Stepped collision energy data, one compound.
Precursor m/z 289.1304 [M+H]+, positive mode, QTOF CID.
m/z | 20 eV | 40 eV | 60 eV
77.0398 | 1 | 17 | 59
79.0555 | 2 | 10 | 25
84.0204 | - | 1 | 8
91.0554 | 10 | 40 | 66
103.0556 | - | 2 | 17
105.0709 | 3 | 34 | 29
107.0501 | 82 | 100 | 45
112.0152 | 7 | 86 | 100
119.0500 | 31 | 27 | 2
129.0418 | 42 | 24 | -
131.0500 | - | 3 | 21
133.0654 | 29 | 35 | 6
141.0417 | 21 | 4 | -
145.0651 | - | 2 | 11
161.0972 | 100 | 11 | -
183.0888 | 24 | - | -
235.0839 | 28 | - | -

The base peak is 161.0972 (C11H13O+) when the collision energy is low and 112.0152 (C3H2N3O2+) when it is high.
FRAGMENTS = 235.0839 C10H11N4O3+; 161.0972 C11H13O+; 145.0651 C10H9O+; 141.0417 C4H5N4O2+; 133.0654 C9H9O+; 131.0500 C9H7O+; 129.0418 C3H5N4O2+; 119.0500 C8H7O+
FORMULA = C14H16N4O3
SMILES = O=C(NCc1ccccc1OC1CCC1)c1nc(=O)[nH][nH]1
